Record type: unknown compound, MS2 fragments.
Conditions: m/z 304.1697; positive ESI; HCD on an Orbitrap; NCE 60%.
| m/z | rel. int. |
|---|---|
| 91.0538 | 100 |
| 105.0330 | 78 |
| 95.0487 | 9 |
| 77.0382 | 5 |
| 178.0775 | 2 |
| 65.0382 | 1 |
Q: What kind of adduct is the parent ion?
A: [M+H]+
Q: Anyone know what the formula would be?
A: C21H21NO
Q: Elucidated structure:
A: OC(c1ccccc1)C(NCc1ccccc1)c1ccccc1
